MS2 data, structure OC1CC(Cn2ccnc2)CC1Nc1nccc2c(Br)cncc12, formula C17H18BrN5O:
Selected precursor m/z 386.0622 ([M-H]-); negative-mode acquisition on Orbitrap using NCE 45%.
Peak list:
67.030 100 = C3H3N2-
78.918 32 = Br-
83.050 12 = C5H7O-
182.072 3 = C11H8N3-
221.967 53 = C8H5BrN3-
368.053 2 = C17H15BrN5-
386.064 3 = C17H17BrN5O-
